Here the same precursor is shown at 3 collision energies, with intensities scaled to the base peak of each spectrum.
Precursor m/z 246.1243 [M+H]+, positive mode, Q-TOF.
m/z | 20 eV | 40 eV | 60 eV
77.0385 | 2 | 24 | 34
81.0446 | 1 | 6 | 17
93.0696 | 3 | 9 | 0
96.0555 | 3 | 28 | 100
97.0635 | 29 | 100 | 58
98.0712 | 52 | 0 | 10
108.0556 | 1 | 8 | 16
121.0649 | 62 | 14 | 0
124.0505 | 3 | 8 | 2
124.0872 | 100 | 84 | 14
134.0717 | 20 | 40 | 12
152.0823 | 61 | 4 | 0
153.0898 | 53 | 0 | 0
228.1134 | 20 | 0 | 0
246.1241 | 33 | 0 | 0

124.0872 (C6H10N3+) is most intense at low collision energy but is overtaken by 96.0555 (C4H6N3+) at high collision energy.
Fragments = 228.1134 C13H14N3O+; 152.0823 C7H10N3O+; 134.0717 C7H8N3+; 124.0872 C6H10N3+; 121.0649 C8H9O+; 108.0556 C5H6N3+; 98.0712 C4H8N3+; 96.0555 C4H6N3+
Formula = C13H15N3O2
Smiles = CC(Oc1ccccc1)C(=O)Nc1ccn(C)n1
Name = N-(1-methyl-1H-pyrazol-3-yl)-2-phenoxypropanamide
